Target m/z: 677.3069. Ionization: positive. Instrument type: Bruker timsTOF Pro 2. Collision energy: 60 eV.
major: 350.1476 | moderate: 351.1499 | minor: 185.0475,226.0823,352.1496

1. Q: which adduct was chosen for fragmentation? [2M+Na]+
2. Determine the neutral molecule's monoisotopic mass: 327.1583
3. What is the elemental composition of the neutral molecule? C18H21N3O3
4. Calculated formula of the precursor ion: C36H42N6NaO6+
5. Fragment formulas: 350.1476 C18H21N3NaO3+
6. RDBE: 10
